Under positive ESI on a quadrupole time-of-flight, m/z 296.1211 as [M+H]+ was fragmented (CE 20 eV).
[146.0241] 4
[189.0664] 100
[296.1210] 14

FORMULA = C14H15F2N3O2
PRECURSOR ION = C14H16F2N3O2+
SMILES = O=c1c2ccccc2nc(NC2CC(F)(F)C2)n1CCO
